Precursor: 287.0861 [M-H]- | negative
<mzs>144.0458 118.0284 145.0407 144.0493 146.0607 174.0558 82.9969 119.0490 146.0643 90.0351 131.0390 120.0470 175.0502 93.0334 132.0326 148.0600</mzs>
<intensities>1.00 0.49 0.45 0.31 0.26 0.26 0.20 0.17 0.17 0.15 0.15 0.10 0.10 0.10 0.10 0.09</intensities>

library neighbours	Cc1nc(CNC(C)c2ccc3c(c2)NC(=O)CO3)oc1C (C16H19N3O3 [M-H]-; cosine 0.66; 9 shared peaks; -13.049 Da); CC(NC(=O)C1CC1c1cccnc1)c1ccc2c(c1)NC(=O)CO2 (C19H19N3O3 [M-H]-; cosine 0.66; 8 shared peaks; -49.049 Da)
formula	C15H16N2O2S
fragments	174.0558 C10H8NO2-; 146.0607 C9H8NO-; 145.0407 C8H5N2O-; 144.0458 C9H6NO-; 118.0284 C7H4NO-
smiles	CC(NCc1ccsc1)c1ccc2c(c1)NC(=O)CO2
instrument	Bruker timsTOF Pro 2
collision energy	60 eV
ccs	175.0
